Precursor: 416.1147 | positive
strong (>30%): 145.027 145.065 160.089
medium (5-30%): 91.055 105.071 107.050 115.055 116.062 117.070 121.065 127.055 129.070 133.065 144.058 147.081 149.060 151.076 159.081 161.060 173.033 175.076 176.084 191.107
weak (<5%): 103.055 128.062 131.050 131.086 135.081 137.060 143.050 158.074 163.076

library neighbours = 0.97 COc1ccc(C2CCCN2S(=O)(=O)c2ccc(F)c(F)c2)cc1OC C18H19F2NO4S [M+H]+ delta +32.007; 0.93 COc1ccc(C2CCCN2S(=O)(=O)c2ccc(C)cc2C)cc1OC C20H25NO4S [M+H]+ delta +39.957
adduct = [M+H]+
neutral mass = 415.1065
candidate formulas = C15H26ClNO8S (+1.6 ppm), C19H20F3NO4S (+2.2 ppm), C17H23ClN3O5P (+2.5 ppm), C12H25F3NO7PS (+7.9 ppm); 199 CHNOPSFCl formulas within 10 ppm
formula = C19H20F3NO4S
fragments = 191.107 C12H15O2+, 151.076 C9H11O2+, 147.081 C10H11O+, 145.027 C7H4F3+, 133.065 C9H9O+, 129.070 C10H9+, 121.065 C8H9O+, 117.070 C9H9+
smiles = COc1ccc(C2CCCN2S(=O)(=O)c2ccc(C(F)(F)F)cc2)cc1OC
instrument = Bruker timsTOF Pro 2
collision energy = 60 eV
ccs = 199.0
